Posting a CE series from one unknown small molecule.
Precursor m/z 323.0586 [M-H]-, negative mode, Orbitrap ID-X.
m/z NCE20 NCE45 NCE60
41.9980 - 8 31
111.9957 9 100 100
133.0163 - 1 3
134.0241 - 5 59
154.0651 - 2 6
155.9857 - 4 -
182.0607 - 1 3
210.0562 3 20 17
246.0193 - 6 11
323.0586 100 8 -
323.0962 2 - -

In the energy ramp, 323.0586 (C18H12ClN2O2-) starts as the base peak and 111.9957 (C5H3ClN-) ends as it.
Interpreted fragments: 246.0193 C12H7ClN2O2-; 210.0562 C13H8NO2-; 134.0241 C7H4NO2-; 111.9957 C5H3ClN-; 41.9980 CNO-
Which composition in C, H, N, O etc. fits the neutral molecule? C18H13ClN2O2
Write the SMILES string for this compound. O=C(Nc1ccc(Oc2ccccc2)cc1)c1ccnc(Cl)c1
